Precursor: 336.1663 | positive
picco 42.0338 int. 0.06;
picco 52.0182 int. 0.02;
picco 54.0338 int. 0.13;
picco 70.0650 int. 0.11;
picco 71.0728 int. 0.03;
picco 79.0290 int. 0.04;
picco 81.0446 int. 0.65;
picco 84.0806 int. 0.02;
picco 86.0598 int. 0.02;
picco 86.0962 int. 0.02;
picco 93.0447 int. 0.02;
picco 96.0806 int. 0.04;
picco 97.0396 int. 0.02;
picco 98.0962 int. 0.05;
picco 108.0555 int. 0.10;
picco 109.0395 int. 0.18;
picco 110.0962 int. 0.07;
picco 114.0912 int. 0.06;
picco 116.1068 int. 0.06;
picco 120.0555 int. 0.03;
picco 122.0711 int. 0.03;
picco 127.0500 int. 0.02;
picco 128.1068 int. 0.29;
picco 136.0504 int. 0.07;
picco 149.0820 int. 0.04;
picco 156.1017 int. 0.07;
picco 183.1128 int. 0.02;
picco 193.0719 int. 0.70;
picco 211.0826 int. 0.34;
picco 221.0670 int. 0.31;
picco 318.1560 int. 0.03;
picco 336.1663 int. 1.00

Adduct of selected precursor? [M+H]+. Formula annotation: C15H21N5O4. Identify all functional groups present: amide; morpholine; imidazole; pyrimidine. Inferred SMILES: n1(C)c(=O)c2c(ncn2CC(=O)N2CC(C)OC(C)C2)n(C)c1=O. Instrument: Orbitrap ID-X, MSn scans merged into one pseudo-MS2. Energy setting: merged NCE 20/30/40/60.
